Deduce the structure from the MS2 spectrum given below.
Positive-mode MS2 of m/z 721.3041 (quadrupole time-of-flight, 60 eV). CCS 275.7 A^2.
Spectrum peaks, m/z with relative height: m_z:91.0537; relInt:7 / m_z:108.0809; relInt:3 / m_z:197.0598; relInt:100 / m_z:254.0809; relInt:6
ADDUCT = [2M+H]+
FORMULA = C22H20N2O3
SMILES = O=C(CNC(=O)c1ccc(Oc2ccccc2)cc1)NCc1ccccc1
